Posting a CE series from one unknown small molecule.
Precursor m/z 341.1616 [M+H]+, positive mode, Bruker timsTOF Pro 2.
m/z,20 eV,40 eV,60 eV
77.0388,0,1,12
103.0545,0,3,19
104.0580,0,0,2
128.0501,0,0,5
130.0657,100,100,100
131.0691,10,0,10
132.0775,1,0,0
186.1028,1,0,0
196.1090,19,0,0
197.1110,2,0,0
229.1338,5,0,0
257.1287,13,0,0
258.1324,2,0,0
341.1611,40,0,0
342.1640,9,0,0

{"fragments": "257.1287 C15H17N2O2+, 196.1090 C9H14N3O2+, 130.0657 C9H8N+, 77.0388 C6H5+", "formula": "C18H20N4O3", "smiles": "COC1CC(c2nc(C)no2)N(C(=O)Cn2ccc3ccccc32)C1"}
